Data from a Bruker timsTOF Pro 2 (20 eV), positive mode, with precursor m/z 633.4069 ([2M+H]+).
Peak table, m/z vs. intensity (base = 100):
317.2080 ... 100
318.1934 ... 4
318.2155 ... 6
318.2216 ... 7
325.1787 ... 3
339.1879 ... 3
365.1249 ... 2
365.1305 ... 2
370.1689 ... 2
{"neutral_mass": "316.2012", "formula": "C16H24N6O"}
